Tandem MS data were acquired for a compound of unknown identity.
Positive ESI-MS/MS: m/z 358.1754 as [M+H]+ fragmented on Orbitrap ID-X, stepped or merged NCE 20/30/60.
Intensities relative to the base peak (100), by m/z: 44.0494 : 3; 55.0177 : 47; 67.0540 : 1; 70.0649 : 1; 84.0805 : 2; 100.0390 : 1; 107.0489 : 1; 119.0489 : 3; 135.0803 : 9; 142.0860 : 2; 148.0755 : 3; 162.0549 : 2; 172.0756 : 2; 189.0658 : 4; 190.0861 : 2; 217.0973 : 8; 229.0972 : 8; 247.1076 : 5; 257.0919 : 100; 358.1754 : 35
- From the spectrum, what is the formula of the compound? C19H23N3O4
- Contained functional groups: amide, benzene ring, pyrimidine
- Predicted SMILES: c1(=O)cc(-c2ccc(OCC)cc2)ncn1CC(=O)NCC1CCCO1
